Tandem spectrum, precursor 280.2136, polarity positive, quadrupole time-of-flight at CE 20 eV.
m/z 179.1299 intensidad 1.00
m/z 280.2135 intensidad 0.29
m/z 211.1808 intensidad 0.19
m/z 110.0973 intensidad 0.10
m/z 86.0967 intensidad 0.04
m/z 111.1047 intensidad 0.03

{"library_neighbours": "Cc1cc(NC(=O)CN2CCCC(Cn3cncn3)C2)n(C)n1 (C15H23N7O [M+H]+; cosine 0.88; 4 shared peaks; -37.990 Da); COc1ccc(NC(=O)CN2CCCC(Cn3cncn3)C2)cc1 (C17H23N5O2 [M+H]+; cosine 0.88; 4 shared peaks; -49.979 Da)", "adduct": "[M+H]+", "neutral_mass": "279.2059", "formula": "C14H25N5O", "name": "N-methyl-N-(propan-2-yl)-2-[4-(1H-1,2,3-triazol-1-yl)piperidin-1-yl]propanamide", "smiles": "CC(C(=O)N(C)C(C)C)N1CCC(n2ccnn2)CC1"}
